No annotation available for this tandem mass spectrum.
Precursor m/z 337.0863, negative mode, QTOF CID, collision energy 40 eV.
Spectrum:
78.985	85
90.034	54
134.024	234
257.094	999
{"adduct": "[M-H]-", "neutral_mass": "338.0936", "formula": "C15H18N2O5S", "rdbe": "8", "smiles": "o1c(=O)[nH]c2c(C(=O)NCC3(S(C)(=O)=O)CCCC3)cccc12"}
